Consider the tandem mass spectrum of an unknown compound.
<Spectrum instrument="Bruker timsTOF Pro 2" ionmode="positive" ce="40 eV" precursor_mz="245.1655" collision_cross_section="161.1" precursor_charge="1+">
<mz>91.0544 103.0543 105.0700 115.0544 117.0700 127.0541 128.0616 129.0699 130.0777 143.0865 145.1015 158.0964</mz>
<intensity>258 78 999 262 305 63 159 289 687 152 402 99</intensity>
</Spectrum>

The [M+H]+ assignment implies a neutral mass of 245.1655 - 1.0073 = 244.1582 Da.
My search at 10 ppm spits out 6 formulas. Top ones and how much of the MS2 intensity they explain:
C12H21FN2O2 -2.0 ppm, 4%
C15H20N2O +2.7 ppm, 96%
C13H25O2P -4.1 ppm, 0%
C8H17FN8 +9.0 ppm, 94%
The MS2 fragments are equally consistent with C15H20N2O and with C8H17FN8; C15H20N2O is the formula (+2.7 ppm, RDBE 7).
Reading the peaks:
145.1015 C11H13+, loss of C4H8N2O
130.0777 C10H10+, loss of C5H11N2O
129.0699 C10H9+, loss of C5H12N2O
117.0700 C9H9+, loss of C6H12N2O
105.0700 C8H9+, loss of C7H12N2O
Our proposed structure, Cc1cccc(C2CC(NC3(C(N)=O)CC3)C2)c1, matches the formula C15H20N2O.
